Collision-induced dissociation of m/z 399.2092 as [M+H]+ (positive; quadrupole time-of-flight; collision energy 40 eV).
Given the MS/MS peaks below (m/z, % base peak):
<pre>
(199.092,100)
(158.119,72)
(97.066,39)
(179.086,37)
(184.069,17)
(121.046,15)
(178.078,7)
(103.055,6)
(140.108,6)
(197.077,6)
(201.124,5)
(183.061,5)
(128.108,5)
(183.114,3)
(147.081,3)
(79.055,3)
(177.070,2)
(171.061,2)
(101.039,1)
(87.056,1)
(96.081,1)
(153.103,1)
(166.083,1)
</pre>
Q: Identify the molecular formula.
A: C23H27FN2O3
Q: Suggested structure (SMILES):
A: O=C(NC(Cc1ccccc1)c1ccccc1F)N1CCOC2(CCOCC2)C1
